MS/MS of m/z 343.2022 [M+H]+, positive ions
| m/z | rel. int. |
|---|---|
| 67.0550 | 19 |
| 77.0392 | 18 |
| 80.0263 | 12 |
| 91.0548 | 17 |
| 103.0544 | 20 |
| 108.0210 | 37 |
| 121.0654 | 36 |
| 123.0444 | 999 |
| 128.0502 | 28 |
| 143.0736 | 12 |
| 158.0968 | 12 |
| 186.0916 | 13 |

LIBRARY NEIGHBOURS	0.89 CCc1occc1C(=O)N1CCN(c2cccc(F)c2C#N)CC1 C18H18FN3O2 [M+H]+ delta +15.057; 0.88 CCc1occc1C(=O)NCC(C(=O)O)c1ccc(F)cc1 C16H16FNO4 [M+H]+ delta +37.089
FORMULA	C20H26N2O3
RDBE	9
SMILES	O=C(Nc1ccc(CCN2CCC(O)CC2)cc1)c1ccc(CC)o1
INSTRUMENT	Bruker timsTOF Pro 2
COLLISION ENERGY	60 eV
CCS	190.0
